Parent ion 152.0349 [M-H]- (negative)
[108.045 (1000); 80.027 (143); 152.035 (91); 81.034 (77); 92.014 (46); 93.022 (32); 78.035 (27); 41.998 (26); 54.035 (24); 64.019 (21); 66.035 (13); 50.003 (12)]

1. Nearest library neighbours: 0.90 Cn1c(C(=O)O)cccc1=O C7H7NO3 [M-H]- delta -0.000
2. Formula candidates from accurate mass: C5H9F2NS (-1.3 ppm), C7H7NO3 (-2.7 ppm)
3. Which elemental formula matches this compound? C7H7NO3
4. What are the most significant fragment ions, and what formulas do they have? 108.045 C6H6NO-; 93.022 C5H3NO-; 92.014 C5H2NO-
5. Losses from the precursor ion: CO2 (carbon dioxide) to 108.045, C2H4O2 (acetic acid) to 92.014
6. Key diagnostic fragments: 41.998 = cyanate
7. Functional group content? carboxylic acid, pyridine
8. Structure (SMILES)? O=C(O)Cn1ccccc1=O
9. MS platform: Orbitrap ID-X, MSn scans merged into one pseudo-MS2
10. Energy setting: stepped or merged NCE 15/20/40/60
